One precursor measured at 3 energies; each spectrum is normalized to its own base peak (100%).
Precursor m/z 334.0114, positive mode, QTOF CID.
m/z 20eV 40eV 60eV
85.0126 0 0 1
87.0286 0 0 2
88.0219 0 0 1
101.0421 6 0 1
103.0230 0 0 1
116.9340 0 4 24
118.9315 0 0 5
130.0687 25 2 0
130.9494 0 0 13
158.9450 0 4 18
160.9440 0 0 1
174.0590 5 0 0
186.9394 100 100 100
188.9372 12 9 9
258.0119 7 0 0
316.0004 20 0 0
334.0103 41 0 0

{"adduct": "[M+H]+", "fragments": "316.0004 C12H15BrNO2S+, 186.9394 C6H4BrO2+, 158.9450 C5H4BrO+, 130.9494 C4H4Br+, 130.0687 C6H12NS+, 116.9340 C3H2Br+", "formula": "C12H16BrNO3S", "name": "4-(5-bromo-2-methylfuran-3-carbonyl)-6-methyl-1lambda4,4-thiazepan-1-one", "smiles": "c1(C(=O)N2CCS(=O)CC(C)C2)cc(Br)oc1C"}
